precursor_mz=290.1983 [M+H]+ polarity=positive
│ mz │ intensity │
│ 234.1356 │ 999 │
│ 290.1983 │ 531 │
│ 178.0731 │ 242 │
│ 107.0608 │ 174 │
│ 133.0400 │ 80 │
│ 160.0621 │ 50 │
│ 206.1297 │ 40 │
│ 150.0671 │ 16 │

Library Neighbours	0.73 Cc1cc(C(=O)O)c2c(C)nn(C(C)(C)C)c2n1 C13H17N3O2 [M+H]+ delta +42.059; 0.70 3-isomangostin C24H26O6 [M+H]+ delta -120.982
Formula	C15H23N5O
Groups	amide, pyridine
Smiles	CCC(C)N(C(=O)c1cnc2c(c1)nnn2C)C(C)CC
Instrument	Bruker timsTOF Pro 2
Collision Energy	20 eV
Ccs	171.2
